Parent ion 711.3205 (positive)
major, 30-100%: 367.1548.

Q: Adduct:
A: [2M+Na]+
Q: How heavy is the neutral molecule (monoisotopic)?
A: 344.1649
Q: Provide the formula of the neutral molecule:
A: C18H21FN4O2
Q: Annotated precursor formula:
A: C36H42F2N8NaO4+
Q: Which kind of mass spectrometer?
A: Bruker timsTOF Pro 2
Q: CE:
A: 40 eV
Q: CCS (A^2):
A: 279.3
